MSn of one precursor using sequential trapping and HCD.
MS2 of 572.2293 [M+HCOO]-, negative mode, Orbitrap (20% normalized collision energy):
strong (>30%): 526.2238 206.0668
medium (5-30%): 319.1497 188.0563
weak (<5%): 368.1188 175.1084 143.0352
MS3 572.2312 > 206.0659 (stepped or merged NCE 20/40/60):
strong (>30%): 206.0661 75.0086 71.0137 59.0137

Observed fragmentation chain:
C21H38N3O15- -(C14H26N2O9)-> C7H12NO6-
Question: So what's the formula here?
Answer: C20H37N3O13
Question: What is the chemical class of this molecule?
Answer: Organic oxygen compounds > Organooxygen compounds > Carbohydrates and carbohydrate conjugates
Question: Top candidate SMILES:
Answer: CNC1CC(N)C(O)C(OC2OC(CO)C(O)C3OC4(OC(C(N)CO)C(O)C(O)C4O)OC23)C1O
Question: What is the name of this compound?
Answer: hygromycin b
